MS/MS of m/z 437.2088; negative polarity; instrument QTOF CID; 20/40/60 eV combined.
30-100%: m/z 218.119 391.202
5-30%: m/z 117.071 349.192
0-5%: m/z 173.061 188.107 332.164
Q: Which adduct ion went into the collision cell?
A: [M+HCOO]-
Q: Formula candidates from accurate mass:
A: C24H28N2O3 (+1.5 ppm), C20H34ClFO4 (-6.0 ppm), C11H28ClF3N10 (-8.4 ppm); 64 CHNOPSFCl formulas within 10 ppm
Q: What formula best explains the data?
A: C24H28N2O3
Q: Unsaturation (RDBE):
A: 12
Q: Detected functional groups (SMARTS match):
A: amide; methoxy; benzene ring
Q: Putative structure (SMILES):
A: COc1cccc(C2(CNC(=O)CC3c4ccccc4CCN3C(C)=O)CC2)c1
Q: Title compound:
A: 2-(2-acetyl-1,2,3,4-tetrahydroisoquinolin-1-yl)-N-{[1-(3-methoxyphenyl)cyclopropyl]methyl}acetamide
